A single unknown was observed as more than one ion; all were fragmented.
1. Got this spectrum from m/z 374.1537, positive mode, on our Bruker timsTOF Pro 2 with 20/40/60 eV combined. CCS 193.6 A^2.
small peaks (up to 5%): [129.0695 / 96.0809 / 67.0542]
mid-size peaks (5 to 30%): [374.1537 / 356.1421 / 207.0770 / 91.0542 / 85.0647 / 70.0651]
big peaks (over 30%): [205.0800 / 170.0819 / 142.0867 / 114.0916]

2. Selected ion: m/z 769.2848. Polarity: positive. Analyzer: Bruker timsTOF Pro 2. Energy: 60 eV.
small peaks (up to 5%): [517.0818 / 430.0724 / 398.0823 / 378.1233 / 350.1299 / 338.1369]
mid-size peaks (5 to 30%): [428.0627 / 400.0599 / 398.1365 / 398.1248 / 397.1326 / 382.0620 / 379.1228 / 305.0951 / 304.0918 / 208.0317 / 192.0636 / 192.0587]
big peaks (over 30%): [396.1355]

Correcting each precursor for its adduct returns 373.1464 from 374.1537 as [M+H]+, 373.1478 from 769.2848 as [2M+Na]+.
- Top-ranked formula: C19H23N3O3S
- Identify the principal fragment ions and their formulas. from the [2M+Na]+ precursor, 396.1355 C19H23N3NaO3S+, 350.1299 C18H21N3NaOS+, 192.0636 C8H11NNaO3+, 192.0587 C9H10N3S+
- Inferred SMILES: Cc1nc(NC(=O)CN2CCCCC(O)C2=O)sc1Cc1ccccc1
